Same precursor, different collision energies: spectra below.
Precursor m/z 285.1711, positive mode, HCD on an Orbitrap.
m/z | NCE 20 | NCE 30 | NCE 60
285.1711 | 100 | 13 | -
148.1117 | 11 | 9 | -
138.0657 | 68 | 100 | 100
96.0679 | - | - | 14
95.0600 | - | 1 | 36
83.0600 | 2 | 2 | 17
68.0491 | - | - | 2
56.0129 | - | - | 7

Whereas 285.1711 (C16H21N4O+) is the most intense fragment under gentle conditions, 138.0657 (C6H8N3O+) prevails under harsh ones.
- Which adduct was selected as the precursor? [M+H]+
- Main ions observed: 148.1117 C10H14N+, 138.0657 C6H8N3O+, 96.0679 C5H8N2+, 95.0600 C5H7N2+, 83.0600 C4H7N2+
- Which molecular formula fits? C16H20N4O
- Annotated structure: Cn1cncc1CNC(=O)N1CCC(c2ccccc2)C1
